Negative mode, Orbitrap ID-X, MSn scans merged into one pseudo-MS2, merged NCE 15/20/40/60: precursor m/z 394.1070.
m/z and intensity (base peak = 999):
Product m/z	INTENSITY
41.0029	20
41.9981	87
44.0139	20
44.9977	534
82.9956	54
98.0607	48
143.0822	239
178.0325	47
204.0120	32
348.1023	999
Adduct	[M+HCOO]-
Formula	C16H19N3O4S
Precursor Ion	C17H20N3O6S-
Fragments	348.1023 C16H18N3O4S-, 204.0120 C10H6NO2S-, 178.0325 C9H8NOS-, 143.0822 C6H11N2O2-, 98.0607 C5H8NO-, 82.9956 C4H3S-, 41.9981 CNO-
Neutral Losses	CH2O2 (formic acid from the adduct) to 348.1023
Diagnostic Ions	41.9981 = cyanate
Smiles	Cc1oc(-c2cccs2)nc1CC(=O)N1CCC(O)(C(N)=O)CC1
